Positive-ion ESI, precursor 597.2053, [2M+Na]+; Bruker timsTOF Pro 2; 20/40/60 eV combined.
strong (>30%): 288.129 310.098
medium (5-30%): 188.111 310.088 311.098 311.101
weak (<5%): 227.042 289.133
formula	C15H14FN3O2
precursor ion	C30H28F2N6NaO4+
